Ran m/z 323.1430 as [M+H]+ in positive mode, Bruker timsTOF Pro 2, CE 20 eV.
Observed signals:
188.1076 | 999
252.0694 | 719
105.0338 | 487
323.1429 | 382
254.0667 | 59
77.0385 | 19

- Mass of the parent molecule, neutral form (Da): 322.1351
- Annotated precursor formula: C16H23N2O3S+
- Note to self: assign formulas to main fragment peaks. 252.0694 C12H14NO3S+; 188.1076 C12H14NO+; 105.0338 C7H5O+
- Note: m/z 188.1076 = C12H14NO+
- Losses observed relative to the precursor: C4H9N (pyrrolidine) to 252.0694
- Class-specific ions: 105.0338 = benzoyl
- Which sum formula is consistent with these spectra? C16H22N2O3S
- Double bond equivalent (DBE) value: 7
- Predicted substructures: amide; sulfonamide; benzene ring; piperidine; pyrrolidine
- Top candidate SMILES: O=C(c1ccccc1)N1CCCC(S(=O)(=O)N2CCCC2)C1
